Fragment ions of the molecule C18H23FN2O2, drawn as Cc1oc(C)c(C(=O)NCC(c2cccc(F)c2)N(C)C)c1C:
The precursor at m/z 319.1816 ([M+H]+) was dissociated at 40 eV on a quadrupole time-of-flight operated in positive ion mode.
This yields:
137.0604 999
95.0495 60
109.0650 54
67.0544 22
CCS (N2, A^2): 179.3
